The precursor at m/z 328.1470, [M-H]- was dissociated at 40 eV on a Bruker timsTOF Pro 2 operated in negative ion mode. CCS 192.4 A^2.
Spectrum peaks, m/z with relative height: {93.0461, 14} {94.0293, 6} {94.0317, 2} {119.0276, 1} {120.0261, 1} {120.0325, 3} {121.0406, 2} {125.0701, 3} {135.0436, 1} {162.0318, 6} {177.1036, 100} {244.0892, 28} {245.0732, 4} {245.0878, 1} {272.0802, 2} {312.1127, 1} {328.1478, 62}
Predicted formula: C18H20FN3O2. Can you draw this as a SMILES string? CC(C)(C)C(=O)Nc1ccc(C(=O)NCc2ccc(F)cc2)cn1.
